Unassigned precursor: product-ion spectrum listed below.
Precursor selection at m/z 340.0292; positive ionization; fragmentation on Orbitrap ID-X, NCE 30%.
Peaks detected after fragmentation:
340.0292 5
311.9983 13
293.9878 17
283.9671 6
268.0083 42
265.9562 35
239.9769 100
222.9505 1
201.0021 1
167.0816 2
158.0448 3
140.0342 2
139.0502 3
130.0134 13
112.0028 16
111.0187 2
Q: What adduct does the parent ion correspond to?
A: [M+H]+
Q: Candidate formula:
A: C13H14BrN3O3
Q: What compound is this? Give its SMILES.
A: CCOc1nc(C(=O)N(CC)c2ccc(Br)cn2)co1
